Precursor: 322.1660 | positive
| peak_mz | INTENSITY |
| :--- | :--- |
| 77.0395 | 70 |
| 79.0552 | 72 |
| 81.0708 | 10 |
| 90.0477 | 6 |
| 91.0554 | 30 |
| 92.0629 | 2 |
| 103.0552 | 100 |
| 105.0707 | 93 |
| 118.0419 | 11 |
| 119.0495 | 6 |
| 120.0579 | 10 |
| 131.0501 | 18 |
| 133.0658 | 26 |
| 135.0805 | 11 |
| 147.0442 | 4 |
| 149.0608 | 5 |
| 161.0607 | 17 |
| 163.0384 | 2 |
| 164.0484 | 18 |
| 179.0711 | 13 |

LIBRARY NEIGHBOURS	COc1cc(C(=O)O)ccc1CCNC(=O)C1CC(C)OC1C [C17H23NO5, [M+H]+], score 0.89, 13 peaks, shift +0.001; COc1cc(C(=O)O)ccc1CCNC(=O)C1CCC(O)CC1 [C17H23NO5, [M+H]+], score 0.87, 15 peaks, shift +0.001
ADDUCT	[M+H]+
NEUTRAL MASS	321.1576
FORMULA	C17H23NO5
FRAGMENTS	161.0607 C10H9O2+, 133.0658 C9H9O+, 131.0501 C9H7O+, 105.0707 C8H9+, 103.0552 C8H7+, 91.0554 C7H7+, 79.0552 C6H7+, 77.0395 C6H5+
GROUPS	carboxylic acid; amide; methoxy; benzene ring
SMILES	COc1cc(C(=O)O)ccc1CCNC(=O)C1CCOC(C)C1
INSTRUMENT	Bruker timsTOF Pro 2
COLLISION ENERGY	60 eV
CCS	175.6
